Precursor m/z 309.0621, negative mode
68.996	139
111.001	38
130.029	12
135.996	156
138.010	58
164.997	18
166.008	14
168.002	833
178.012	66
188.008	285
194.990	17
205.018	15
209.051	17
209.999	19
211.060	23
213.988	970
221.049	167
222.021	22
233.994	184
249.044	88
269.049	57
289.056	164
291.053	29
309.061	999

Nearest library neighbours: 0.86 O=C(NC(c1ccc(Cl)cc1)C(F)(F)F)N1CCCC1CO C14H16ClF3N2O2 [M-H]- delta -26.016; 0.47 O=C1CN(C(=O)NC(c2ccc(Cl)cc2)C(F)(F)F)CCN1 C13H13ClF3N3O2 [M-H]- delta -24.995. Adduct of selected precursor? [M-H]-. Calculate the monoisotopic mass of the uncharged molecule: 310.0696. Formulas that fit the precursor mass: C12H14ClF3N2O2 (-0.7 ppm), C8H16F2O10 (-5.7 ppm), C16H6N8 (-7.0 ppm), C9H16FN4O3PS (+9.4 ppm); 64 CHNOPSFCl formulas within 10 ppm. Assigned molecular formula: C12H14ClF3N2O2. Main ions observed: 213.988 C9H3ClF2NO-, 188.008 C8H5ClF2N-, 168.002 C8H4ClFN-. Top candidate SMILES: CN(CCO)C(=O)NC(c1ccc(Cl)cc1)C(F)(F)F. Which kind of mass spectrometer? Bruker timsTOF Pro 2. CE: stepped 20/40/60 eV. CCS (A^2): 173.9.
